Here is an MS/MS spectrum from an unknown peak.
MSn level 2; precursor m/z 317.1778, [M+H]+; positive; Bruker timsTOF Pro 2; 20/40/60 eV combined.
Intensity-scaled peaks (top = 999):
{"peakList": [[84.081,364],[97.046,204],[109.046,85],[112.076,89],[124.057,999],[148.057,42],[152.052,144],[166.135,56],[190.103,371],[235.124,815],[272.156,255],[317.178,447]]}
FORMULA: C17H21FN4O
SMILES: Cc1cnn(CC2CCCN2C(C(N)=O)c2ccc(F)cc2)c1
NAME: 2-(4-fluorophenyl)-2-{2-[(4-methyl-1H-pyrazol-1-yl)methyl]pyrrolidin-1-yl}acetamide
